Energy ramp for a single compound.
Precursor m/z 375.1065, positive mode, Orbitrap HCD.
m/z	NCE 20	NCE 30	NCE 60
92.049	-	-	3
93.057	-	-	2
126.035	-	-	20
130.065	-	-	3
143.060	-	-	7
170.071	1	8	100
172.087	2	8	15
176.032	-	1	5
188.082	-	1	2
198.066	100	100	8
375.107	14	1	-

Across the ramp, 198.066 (C11H8N3O+) is the base peak at the low end and 170.071 (C10H8N3+) at the high end.
- Identify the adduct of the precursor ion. [M+H]+
- Write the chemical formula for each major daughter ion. 198.066 C11H8N3O+, 172.087 C10H10N3+, 170.071 C10H8N3+, 126.035 C6H5FNO+
- Top-ranked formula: C18H13F3N4O2
- Resolved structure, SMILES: O=C(Nc1ccc(OC(F)F)cc1F)c1cccc(Nc2ncccn2)c1
